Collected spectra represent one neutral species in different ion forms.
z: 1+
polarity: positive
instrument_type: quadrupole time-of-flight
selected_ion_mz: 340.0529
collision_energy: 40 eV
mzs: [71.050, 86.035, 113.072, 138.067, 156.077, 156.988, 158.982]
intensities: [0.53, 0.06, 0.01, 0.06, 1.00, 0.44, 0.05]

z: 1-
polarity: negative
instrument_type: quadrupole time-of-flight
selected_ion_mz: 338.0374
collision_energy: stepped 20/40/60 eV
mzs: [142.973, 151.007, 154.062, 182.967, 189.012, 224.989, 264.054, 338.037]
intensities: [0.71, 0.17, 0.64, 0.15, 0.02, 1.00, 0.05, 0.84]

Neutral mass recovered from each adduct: 339.0456 from 340.0529 as [M+H]+; 339.0447 from 338.0374 as [M-H]-.
Question: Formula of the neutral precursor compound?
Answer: C14H14ClN3O3S
Question: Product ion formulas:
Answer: from the [M+H]+ precursor, 156.988 C7H6ClS+; 156.077 C6H10N3O2+; 86.035 C2H4N3O+; 71.050 C4H7O+
Question: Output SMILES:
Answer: O=C(CSc1ccccc1Cl)Nc1nnc(C2CCCO2)o1
